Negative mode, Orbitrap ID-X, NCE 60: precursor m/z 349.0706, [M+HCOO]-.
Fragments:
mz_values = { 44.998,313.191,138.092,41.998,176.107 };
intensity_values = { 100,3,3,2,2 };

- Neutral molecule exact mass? 304.0727
- Neutral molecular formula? C14H13ClN4O2
- How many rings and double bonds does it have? 10
- Identify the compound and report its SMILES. COc1ccc(-c2ccc(CNn3cnnc3)o2)cc1Cl
